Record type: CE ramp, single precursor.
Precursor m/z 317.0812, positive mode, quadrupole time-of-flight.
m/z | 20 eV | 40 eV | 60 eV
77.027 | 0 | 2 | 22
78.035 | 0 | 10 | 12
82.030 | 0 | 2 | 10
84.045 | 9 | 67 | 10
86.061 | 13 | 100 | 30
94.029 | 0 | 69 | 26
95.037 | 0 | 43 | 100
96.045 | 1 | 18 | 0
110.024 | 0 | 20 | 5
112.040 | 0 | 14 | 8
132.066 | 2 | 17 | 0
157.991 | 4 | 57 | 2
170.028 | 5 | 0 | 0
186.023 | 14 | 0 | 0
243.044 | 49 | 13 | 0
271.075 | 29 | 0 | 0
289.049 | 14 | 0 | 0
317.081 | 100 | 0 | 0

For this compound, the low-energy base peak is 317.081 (C12H17N2O6S+) and the high-energy base peak is 95.037 (C5H5NO+).
{"adduct": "[M+H]+", "fragments": "289.049 C10H13N2O6S+; 271.075 C11H15N2O4S+; 243.044 C9H11N2O4S+; 186.023 C7H8NO3S+; 157.991 C5H4NO3S+; 132.066 C5H10NO3+; 112.040 C5H6NO2+; 110.024 C5H4NO2+", "formula": "C12H16N2O6S", "smiles": "CCOc1ccc(S(=O)(=O)N2CCOC(C(=O)O)C2)cn1", "name": "4-[(6-ethoxypyridin-3-yl)sulfonyl]morpholine-2-carboxylic acid"}
